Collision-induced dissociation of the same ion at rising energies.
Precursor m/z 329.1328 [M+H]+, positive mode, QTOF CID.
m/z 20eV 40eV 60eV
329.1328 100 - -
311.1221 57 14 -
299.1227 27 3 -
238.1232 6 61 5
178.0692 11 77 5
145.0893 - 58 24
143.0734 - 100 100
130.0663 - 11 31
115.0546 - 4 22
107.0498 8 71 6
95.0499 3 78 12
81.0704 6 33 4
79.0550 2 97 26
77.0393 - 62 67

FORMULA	C18H20N2O2S
SMILES	n1c(NC(=O)C2CC23CCOC3)sc2ccc3c(c12)CCCC3
